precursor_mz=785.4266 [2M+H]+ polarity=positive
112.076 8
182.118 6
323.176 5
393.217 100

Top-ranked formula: C24H28N2O3
Q: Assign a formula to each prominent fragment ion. 393.217 C24H29N2O3+, 323.176 C20H23N2O2+, 182.118 C10H16NO2+, 112.076 C6H10NO+
Structural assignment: CC(C)C(=O)N1CCC(C(=O)Nc2cccc(-c3ccc4c(c3)CCO4)c2)CC1
Instrument: Bruker timsTOF Pro 2
Which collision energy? 40 eV
CCS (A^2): 278.4
